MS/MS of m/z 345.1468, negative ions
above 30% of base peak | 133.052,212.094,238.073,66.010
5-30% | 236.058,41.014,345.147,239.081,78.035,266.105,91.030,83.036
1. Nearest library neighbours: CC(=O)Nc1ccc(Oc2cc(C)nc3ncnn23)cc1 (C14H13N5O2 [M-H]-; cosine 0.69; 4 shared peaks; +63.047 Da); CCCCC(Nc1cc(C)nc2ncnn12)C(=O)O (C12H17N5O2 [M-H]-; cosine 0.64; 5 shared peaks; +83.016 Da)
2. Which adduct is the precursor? [M-H]-
3. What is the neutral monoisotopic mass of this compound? 346.1542
4. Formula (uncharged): C19H18N6O
5. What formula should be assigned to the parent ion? C19H17N6O-
6. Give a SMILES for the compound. CC1=C(C(=O)Nc2ccccc2C)C(c2cccnc2)n2ncnc2N1
7. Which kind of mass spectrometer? Orbitrap ID-X, MSn scans merged into one pseudo-MS2
8. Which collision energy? merged NCE 20/30/40/60
